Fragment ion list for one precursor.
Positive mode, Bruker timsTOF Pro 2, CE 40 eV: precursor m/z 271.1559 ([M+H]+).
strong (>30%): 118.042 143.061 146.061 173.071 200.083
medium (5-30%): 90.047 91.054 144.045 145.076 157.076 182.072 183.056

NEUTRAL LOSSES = C4H9N (pyrrolidine) to 200.083
FORMULA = C15H18N4O
SMILES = O=C(Nc1cc[nH]n1)c1cccc(CN2CCCC2)c1
